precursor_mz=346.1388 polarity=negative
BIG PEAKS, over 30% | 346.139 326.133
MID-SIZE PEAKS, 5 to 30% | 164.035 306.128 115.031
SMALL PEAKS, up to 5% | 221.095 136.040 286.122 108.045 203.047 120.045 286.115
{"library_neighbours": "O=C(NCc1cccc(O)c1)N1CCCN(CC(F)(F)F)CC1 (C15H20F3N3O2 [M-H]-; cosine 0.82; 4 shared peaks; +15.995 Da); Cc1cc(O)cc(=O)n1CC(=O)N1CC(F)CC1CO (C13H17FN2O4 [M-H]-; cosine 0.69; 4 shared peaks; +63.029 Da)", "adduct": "[M-H]-", "formula": "C15H20F3N3O3", "fragments": "326.133 C15H18F2N3O3-; 306.128 C15H17FN3O3-; 286.122 C15H16N3O3-; 221.095 C11H13N2O3-; 164.035 C8H6NO3-; 136.040 C7H6NO2-", "rdbe": "6", "groups": "amide; tertiary amine; piperazine; furan; trifluoromethyl", "name": "2-methyl-N-{2-[3-methyl-4-(2,2,2-trifluoroethyl)piperazin-1-yl]-2-oxoethyl}furan-3-carboxamide", "smiles": "Cc1occc1C(=O)NCC(=O)N1CCN(CC(F)(F)F)C(C)C1", "instrument": "Bruker timsTOF Pro 2", "collision_energy": "20/40/60 eV combined", "ccs": "174.0"}
